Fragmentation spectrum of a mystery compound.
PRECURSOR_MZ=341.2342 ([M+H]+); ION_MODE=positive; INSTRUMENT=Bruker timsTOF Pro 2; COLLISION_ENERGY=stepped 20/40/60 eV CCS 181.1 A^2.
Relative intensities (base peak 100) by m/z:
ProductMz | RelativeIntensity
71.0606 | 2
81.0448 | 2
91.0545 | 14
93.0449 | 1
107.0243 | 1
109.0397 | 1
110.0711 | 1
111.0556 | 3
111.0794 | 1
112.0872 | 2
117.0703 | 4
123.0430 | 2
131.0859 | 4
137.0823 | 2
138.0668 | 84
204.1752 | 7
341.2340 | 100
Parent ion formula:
C20H29N4O+
Fragment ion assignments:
204.1752 C14H22N+; 138.0668 C6H8N3O+; 131.0859 C10H11+; 117.0703 C9H9+; 91.0545 C7H7+
Provide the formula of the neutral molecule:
C20H28N4O
Q: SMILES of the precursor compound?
Cc1nn(C)c(N)c1C(=O)N1CCCCC1CCCc1ccccc1
